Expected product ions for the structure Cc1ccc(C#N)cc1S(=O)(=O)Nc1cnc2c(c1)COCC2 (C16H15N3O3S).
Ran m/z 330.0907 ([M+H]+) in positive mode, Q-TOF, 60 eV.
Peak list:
92.0500;7[C6H6N+] 93.0581;100[C6H7N+] 120.0691;33[C7H8N2+] 150.0800;18[C8H10N2O+]
Collision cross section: 178.8
